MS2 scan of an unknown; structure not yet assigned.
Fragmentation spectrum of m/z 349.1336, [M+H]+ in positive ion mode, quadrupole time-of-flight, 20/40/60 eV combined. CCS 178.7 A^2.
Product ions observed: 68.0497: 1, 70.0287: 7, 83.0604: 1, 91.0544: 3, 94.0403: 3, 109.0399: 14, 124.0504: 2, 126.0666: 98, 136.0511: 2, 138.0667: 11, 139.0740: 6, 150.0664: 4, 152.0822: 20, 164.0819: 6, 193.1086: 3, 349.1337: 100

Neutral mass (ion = [M+H]+): 349.1336 - 1.0073 = 348.1263 Da.
Of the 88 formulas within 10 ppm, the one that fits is C16H20N4O3S (+2.0 ppm, RDBE 9).
Fragment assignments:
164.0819 C8H10N3O+, loss of C8H11NO2S
152.0822 C7H10N3O+, loss of C9H11NO2S
138.0667 C6H8N3O+, loss of C10H13NO2S
126.0666 C5H8N3O+, loss of C11H13NO2S
109.0399 C5H5N2O+, loss of C11H16N2O2S
It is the C16H20N4O3S compound drawn as COc1ccnc(N2CCN(S(=O)(=O)c3cccc(C)c3)CC2)n1.
